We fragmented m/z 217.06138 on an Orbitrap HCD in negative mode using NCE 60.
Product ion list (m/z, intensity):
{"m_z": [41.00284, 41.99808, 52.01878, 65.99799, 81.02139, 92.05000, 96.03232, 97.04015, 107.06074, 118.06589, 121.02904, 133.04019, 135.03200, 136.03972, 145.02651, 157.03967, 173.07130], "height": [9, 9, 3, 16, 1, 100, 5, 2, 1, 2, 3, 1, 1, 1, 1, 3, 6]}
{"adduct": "[M-H]-", "formula": "C11H10N2O3", "smiles": "CC1=NN(c2ccc(C(=O)O)cc2)C(=O)C1"}
